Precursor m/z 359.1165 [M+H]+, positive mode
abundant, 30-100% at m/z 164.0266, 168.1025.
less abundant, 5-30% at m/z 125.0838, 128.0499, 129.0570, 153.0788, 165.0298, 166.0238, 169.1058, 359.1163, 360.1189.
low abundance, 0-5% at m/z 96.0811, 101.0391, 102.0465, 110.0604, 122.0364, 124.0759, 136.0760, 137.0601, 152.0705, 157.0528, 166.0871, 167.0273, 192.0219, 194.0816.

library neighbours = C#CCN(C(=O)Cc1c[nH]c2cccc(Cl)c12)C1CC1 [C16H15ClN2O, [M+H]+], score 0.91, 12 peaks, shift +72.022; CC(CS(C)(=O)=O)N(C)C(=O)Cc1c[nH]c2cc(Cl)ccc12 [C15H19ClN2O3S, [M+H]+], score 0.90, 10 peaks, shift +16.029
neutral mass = 358.1084
candidate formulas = C15H20FN2O5P (-0.5 ppm), C19H19ClN2O3 (+2.2 ppm), C17H24ClO4P (-2.4 ppm), C13H24Cl2N2O5 (+8.4 ppm); 106 CHNOPSFCl formulas within 10 ppm
formula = C19H19ClN2O3
rdbe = 11
groups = amide, methoxy, benzene ring, indole, aryl chloride
smiles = COc1cc(OC)cc(N(C)C(=O)Cc2c[nH]c3ccc(Cl)cc23)c1
instrument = Bruker timsTOF Pro 2
collision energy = stepped 20/40/60 eV
ccs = 188.7
